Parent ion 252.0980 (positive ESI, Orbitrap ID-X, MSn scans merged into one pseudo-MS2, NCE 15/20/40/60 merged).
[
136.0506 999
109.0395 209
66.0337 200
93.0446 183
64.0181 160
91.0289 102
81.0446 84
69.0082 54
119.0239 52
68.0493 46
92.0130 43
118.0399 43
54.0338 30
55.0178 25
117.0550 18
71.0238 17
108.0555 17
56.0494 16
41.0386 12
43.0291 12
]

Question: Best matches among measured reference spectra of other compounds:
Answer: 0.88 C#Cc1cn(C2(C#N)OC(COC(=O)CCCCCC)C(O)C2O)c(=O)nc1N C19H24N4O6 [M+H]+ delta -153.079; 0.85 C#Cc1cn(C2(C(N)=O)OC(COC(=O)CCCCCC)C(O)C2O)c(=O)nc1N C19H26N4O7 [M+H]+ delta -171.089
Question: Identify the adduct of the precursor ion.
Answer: [M+H]+
Question: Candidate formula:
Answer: C11H13N3O4
Question: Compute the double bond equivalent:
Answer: 7
Question: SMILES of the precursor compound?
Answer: C#Cc1cn(C2CC(O)C(CO)O2)c(=O)nc1N
Question: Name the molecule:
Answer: 5-Ethynyl-2'-deoxycytidine
